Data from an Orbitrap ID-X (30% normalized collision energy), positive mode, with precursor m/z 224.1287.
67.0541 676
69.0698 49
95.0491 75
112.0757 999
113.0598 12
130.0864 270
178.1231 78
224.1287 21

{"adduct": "[M+H]+", "candidate_formulas": "C9H18FNO4 (-2.5 ppm), C12H17NO3 (+2.6 ppm), C10H19F2NS (+3.6 ppm)", "formula": "C12H17NO3", "fragments": "178.1231 C11H16NO+; 130.0864 C6H12NO2+; 112.0757 C6H10NO+; 95.0491 C6H7O+; 67.0541 C5H7+", "neutral_losses": "CH2O2 (formic acid (or H2O + CO)) to 178.1231", "groups": "carboxylic acid; amide", "smiles": "O=C(O)C1CCC(NC(=O)C2CC=CC2)C1"}
